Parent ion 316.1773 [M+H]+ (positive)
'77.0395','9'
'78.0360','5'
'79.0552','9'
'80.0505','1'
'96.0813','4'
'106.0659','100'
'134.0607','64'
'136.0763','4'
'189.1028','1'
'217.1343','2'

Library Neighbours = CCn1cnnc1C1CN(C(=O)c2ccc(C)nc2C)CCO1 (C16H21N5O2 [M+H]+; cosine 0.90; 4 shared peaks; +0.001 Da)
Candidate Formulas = C10H27Cl2N7 (-1.5 ppm), C16H21N5O2 (+1.6 ppm), C10H26ClN5O4 (+8.5 ppm), C9H26N5O5P (+9.1 ppm); 24 CHNOPSFCl formulas within 10 ppm
Formula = C16H21N5O2
Smiles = CCc1cncc(C(=O)N2CCCC(O)(Cn3ccnn3)C2)c1
Name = 1-(5-ethylpyridine-3-carbonyl)-3-[(1H-1,2,3-triazol-1-yl)methyl]piperidin-3-ol
Instrument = Bruker timsTOF Pro 2
Collision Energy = 40 eV
Ccs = 170.4
